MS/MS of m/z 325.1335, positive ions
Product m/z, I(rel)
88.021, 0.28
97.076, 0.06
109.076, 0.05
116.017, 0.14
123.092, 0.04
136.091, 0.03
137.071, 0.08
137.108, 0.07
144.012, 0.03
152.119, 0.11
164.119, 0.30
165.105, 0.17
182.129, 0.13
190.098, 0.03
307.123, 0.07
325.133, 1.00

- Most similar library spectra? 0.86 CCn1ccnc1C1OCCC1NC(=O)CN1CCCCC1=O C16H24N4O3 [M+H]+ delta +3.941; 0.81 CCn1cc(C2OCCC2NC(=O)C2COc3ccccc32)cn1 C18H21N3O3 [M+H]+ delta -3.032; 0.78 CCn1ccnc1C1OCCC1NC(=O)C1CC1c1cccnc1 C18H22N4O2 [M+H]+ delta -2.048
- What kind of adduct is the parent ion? [M+H]+
- Formula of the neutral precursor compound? C14H20N4O3S
- Which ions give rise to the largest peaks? 182.129 C9H16N3O+; 164.119 C9H14N3+; 152.119 C8H14N3+; 116.017 C4H6NOS+; 88.021 C3H6NS+
- The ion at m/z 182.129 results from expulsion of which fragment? C5H5NO2S
- 2D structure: C1SCN(CC(=O)NC2CCOC2c2nccn2CC)C1=O
- Instrument: Bruker timsTOF Pro 2
- CE: stepped 20/40/60 eV
- CCS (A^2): 173.6
